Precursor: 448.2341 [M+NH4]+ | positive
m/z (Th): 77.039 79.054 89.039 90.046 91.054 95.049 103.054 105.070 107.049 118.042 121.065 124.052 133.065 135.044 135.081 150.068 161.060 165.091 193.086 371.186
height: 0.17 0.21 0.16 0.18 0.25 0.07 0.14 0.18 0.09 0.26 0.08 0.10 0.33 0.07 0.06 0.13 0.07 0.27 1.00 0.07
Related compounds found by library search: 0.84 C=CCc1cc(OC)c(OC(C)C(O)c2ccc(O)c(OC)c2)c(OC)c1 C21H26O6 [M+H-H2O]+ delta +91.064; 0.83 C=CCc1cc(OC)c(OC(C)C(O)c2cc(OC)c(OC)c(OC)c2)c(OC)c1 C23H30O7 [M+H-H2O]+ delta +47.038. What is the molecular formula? C24H30O7. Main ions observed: 193.086 C11H13O3+; 165.091 C10H13O2+; 133.065 C9H9O+. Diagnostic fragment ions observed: 91.054 = benzyl/tropylium, 77.039 = phenyl. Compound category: Benzene and substituted derivatives / Benzyloxycarbonyls. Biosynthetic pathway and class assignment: Shikimates and Phenylpropanoids; Lignans; Neolignans. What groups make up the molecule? ester, methoxy, benzene ring. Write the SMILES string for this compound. C=CCc1cc(OC)c(OC(C)C(OC(C)=O)c2ccc(OC)c(OC)c2)c(OC)c1. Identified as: Maceneolignan H. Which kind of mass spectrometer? Orbitrap ID-X, MSn scans merged into one pseudo-MS2. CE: stepped or merged NCE 15/20/40/60.
